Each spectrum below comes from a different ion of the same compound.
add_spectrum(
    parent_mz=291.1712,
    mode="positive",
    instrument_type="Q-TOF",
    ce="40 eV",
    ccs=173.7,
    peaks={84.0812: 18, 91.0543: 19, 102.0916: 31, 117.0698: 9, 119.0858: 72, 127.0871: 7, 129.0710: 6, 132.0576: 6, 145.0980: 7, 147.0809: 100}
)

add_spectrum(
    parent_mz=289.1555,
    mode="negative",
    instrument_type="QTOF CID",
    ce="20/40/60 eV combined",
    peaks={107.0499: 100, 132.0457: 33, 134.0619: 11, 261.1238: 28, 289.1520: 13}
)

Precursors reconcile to 290.1639 from 291.1712 as [M+H]+; 290.1628 from 289.1555 as [M-H]-.
Question: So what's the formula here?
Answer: C16H22N2O3
Question: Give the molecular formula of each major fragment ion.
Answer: from the [M-H]- precursor, 261.1238 C14H17N2O3-; 134.0619 C8H8NO-; 132.0457 C8H6NO-; 107.0499 C7H7O-
Question: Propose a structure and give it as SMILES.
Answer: Cc1cccc2c1OCCC2NC(=O)N1CCCC1CO
